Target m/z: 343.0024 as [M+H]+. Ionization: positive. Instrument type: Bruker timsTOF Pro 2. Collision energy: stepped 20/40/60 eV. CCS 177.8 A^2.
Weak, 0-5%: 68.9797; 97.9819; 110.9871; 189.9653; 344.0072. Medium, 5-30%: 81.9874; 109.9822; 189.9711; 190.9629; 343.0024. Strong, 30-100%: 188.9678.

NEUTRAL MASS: 341.9944
PRECURSOR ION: C13H9F2N2O3S2+
FRAGMENTS: 81.9874 C4H2S+
FORMULA: C13H8F2N2O3S2
RDBE: 10
GROUPS: benzene ring; thiophene; aryl fluoride
SMILES: CS(=O)(=O)c1cc(-c2nc(-c3cc(F)cc(F)c3)no2)cs1
NAME: 3-(3,5-difluorophenyl)-5-(5-methanesulfonylthiophen-3-yl)-1,2,4-oxadiazole
